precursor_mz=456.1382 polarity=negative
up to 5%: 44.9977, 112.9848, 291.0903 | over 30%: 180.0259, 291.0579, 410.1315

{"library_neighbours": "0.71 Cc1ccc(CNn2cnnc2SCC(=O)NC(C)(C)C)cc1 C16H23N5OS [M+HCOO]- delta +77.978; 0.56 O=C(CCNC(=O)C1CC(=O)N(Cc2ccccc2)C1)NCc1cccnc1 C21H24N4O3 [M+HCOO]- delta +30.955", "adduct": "[M+HCOO]-", "neutral_mass": "411.1394", "formula": "C22H19F2N3O3", "fragments": "410.1315 C22H18F2N3O3-", "smiles": "Cc1ccc(N2CC(C(=O)NCc3cc(-c4ccc(F)cc4F)on3)CC2=O)cc1", "instrument": "Orbitrap ID-X", "collision_energy": "15% (normalized)"}
